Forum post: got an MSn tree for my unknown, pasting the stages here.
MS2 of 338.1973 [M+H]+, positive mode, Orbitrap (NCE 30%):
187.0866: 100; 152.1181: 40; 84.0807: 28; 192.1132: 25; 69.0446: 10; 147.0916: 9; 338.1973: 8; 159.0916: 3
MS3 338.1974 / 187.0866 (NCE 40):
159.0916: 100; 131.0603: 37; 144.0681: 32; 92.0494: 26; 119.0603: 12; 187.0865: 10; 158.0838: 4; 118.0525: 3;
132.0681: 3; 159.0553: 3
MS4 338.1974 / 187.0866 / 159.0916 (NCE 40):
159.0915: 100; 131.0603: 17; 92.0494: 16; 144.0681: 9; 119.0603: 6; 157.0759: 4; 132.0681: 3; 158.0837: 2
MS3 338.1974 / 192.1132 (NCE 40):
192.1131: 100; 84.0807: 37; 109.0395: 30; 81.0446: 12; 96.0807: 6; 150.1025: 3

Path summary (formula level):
C19H24N5O+, minus C8H13N3 gives C11H11N2O+, minus CO gives C10H11N2+
C19H24N5O+, minus C9H10N2 gives C10H14N3O+
Q: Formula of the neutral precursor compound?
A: C19H23N5O
Q: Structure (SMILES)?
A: CCc1nc2ccccc2n1CC(=O)N1CCCCC1c1ncc[nH]1
